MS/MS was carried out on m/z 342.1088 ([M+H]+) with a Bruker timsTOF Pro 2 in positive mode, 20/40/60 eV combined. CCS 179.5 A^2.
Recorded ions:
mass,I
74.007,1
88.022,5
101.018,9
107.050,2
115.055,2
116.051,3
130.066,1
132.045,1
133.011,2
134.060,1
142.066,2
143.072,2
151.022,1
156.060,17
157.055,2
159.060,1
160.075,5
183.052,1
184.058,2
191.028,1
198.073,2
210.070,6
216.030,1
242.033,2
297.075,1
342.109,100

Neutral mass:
341.1010
Precursor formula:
C15H18F2N3O2S+
Label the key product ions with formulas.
160.075 C10H10NO+
The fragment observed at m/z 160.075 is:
C10H10NO+
Which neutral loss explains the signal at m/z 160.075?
C5H8F2N2OS
Composition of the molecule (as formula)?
C15H17F2N3O2S
Total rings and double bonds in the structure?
8
Substructures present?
aniline nitrogen; benzene ring; morpholine
Identify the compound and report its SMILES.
CCc1nsc(N2CCOC(c3ccc(OC(F)F)cc3)C2)n1
